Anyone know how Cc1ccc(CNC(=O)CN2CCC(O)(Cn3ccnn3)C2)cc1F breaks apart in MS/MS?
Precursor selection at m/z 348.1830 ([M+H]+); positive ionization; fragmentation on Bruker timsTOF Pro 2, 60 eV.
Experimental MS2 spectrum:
77.039[15] (C6H5+)
82.065[8] (C5H8N+)
95.073[6]
96.081[30] (C6H10N+)
98.060[9] (C5H8NO+)
103.054[25] (C8H7+)
112.076[28] (C6H10NO+)
123.061[100] (C8H8F+)
